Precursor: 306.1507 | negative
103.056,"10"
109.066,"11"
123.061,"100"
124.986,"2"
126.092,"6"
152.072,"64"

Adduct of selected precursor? [M-H]-. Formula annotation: C17H22FNO3. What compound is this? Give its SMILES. Cc1cc(F)ccc1CCNC(=O)C1CCCC(C(=O)O)C1. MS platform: Bruker timsTOF Pro 2. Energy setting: 60 eV. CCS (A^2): 196.0.
